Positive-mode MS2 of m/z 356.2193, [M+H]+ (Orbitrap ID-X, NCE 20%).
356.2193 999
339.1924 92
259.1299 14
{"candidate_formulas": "C18H25N7O (-0.1 ppm), C18H33N3S2 (+1.2 ppm), C13H25F4N7 (+3.6 ppm); 17 CHNOPSFCl formulas within 5 ppm", "formula": "C18H25N7O", "precursor_ion": "C18H26N7O+", "rdbe": "10", "smiles": "Cc1ccc(Nc2cc(NC3CCCCC3N)nnc2C(N)=O)nc1C"}
